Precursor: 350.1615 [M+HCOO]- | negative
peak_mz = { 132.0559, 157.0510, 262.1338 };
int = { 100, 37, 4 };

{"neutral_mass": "305.1640", "formula": "C18H19N5", "fragments": "262.1338 C17H16N3-", "smiles": "CC(C)c1ccc(C2N=C(N)Nc3nc4ccccc4n32)cc1", "instrument": "Orbitrap ID-X", "collision_energy": "NCE 60%"}
